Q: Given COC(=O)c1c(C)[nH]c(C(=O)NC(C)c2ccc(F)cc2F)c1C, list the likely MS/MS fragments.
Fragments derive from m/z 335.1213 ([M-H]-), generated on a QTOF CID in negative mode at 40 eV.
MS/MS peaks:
93.011:4
93.014:3
93.058:6
113.020:4
118.052:16
152.073:18
177.067:100
221.094:9
238.090:5
246.093:3
281.066:3
297.104:4
